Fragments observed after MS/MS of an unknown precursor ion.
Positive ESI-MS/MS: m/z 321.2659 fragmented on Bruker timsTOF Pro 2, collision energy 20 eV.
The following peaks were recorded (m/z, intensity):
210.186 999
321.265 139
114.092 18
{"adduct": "[M+H]+", "formula": "C18H32N4O", "smiles": "C1(N(Cc2nnc(CC)n2C)CC2CCCO2)CCC(C)CC1"}
